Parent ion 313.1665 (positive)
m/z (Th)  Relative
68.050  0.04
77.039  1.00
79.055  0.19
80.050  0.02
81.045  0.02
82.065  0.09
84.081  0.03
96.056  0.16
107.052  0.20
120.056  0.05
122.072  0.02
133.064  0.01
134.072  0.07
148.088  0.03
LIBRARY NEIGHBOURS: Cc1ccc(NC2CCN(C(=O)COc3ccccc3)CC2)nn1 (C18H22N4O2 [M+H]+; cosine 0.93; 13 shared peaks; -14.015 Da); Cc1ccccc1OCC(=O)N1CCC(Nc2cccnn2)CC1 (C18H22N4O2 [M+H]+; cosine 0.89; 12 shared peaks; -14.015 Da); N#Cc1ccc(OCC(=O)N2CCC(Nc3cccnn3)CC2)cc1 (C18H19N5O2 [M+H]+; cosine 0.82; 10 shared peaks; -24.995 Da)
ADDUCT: [M+H]+
FORMULA: C17H20N4O2
NAME: 2-phenoxy-1-{4-[(pyridazin-3-yl)amino]piperidin-1-yl}ethan-1-one
SMILES: O=C(COc1ccccc1)N1CCC(Nc2cccnn2)CC1
INSTRUMENT: Bruker timsTOF Pro 2
COLLISION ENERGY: 60 eV
CCS: 166.1
